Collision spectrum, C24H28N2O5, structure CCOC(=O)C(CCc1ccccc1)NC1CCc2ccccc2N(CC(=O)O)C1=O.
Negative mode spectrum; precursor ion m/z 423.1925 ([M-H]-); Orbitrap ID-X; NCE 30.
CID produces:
{91.0548, 24}; {130.0658, 9}; {172.0764, 11}; {174.0920, 100}; {187.0872, 5}; {218.0821, 6}; {229.0979, 6}; {231.0772, 14}; {305.1660, 6}; {315.1506, 5}; {333.1617, 6}; {423.1935, 5}.
